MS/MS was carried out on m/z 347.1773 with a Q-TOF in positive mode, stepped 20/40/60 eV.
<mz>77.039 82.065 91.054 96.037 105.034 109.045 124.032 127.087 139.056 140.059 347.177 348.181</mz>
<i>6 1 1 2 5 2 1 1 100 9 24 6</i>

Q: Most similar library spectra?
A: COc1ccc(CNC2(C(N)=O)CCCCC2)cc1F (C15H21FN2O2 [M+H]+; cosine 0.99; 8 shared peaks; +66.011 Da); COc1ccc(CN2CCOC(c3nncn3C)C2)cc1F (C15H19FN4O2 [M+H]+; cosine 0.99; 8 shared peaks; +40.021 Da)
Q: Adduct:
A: [M+H]+
Q: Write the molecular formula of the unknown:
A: C19H23FN2O3
Q: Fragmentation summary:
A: 139.056 C8H8FO+; 105.034 C7H5O+; 77.039 C6H5+
Q: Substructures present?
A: amide, methoxy, tertiary amine, benzene ring, piperidine, furan, aryl fluoride
Q: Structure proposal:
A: COc1ccc(CN2CCC(NC(=O)c3ccc(C)o3)CC2)cc1F
Q: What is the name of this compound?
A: N-{1-[(3-fluoro-4-methoxyphenyl)methyl]piperidin-4-yl}-5-methylfuran-2-carboxamide
